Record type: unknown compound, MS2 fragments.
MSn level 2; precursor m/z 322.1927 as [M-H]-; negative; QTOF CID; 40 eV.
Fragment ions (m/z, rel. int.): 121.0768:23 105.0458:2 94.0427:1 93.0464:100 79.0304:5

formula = C20H25N3O
smiles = CC(C)c1ncncc1C(=O)NC1CCC(c2ccccc2)CC1
